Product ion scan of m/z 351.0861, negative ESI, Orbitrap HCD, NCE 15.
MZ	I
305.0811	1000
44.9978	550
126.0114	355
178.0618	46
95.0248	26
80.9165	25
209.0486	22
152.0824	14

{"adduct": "[M+HCOO]-", "formula": "C14H15ClN4O2", "smiles": "O=C(NCCCn1ncccc1=O)Nc1ccc(Cl)cc1"}
